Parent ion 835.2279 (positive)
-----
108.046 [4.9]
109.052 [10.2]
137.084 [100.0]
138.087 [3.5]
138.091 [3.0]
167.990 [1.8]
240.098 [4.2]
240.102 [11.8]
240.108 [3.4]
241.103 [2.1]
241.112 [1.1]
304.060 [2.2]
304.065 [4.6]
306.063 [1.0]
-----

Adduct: [2M+H]+
Neutral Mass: 417.1107
Formula: C18H19N5O5S
Fragments: 108.046 C6H6NO+
Smiles: CCOc1ccc(NS(=O)(=O)c2ccc(C(=O)NCc3n[nH]c(=O)[nH]3)cc2)cc1
Name: 4-[(4-ethoxyphenyl)sulfamoyl]-N-[(5-oxo-4,5-dihydro-1H-1,2,4-triazol-3-yl)methyl]benzamide
Instrument: Bruker timsTOF Pro 2
Collision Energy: 60 eV
Ccs: 260.5
